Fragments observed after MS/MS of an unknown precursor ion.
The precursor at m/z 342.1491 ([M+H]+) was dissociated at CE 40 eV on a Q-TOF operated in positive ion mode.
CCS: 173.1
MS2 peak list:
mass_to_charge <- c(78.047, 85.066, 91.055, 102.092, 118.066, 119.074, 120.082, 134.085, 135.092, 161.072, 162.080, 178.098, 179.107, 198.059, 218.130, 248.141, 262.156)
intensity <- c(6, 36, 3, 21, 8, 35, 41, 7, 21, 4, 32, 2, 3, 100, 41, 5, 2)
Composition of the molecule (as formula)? C15H23N3O4S
Can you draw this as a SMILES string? CN(c1cccc(CNC(=O)NC2(C)CCOC2)c1)S(C)(=O)=O
